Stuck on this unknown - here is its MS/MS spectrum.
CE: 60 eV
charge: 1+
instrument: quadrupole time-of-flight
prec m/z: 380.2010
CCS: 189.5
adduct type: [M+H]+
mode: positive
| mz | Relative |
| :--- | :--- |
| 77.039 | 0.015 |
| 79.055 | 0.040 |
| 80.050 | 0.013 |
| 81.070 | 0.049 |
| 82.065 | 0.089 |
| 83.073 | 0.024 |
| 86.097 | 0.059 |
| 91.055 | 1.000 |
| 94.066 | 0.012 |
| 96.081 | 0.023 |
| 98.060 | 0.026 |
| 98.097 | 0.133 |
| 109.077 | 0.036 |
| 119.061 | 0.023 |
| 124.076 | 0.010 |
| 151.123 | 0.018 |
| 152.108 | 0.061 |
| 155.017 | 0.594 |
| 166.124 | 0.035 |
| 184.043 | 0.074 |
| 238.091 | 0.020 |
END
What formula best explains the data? C19H29N3O3S
What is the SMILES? C1(C)(C)NCCC1NC(=O)C1CCN(S(=O)(=O)c2ccc(C)cc2)CC1
Compound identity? N-(2,2-dimethylpyrrolidin-3-yl)-1-(4-methylbenzenesulfonyl)piperidine-4-carboxamide
